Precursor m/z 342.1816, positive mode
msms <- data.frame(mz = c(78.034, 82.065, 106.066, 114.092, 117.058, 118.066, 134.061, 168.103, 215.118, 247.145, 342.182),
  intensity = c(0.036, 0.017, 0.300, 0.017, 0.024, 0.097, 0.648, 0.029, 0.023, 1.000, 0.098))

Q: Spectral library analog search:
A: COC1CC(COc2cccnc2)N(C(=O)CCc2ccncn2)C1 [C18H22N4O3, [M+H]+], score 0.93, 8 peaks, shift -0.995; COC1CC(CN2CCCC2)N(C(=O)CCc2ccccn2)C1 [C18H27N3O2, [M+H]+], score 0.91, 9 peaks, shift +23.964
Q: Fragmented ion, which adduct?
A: [M+H]+
Q: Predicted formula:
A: C19H23N3O3
Q: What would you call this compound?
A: 1-[(2S,4R)-4-methoxy-2-[(pyridin-3-yloxy)methyl]pyrrolidin-1-yl]-3-(pyridin-2-yl)propan-1-one
Q: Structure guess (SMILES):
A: COC1CC(COc2cccnc2)N(C(=O)CCc2ccccn2)C1
Q: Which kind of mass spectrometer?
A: Bruker timsTOF Pro 2
Q: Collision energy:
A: stepped 20/40/60 eV
Q: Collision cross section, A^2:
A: 174.3
